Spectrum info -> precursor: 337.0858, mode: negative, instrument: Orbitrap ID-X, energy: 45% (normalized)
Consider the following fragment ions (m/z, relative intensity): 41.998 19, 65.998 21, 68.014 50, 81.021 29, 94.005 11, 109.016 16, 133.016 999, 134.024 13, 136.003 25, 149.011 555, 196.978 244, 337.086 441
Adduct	[M-H]-
Neutral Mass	338.0936
Formula	C15H18N2O5S
Smiles	C1CN(S(=O)(=O)c2ccc3[nH]c(=O)oc3c2)CC2(CCCC2)O1
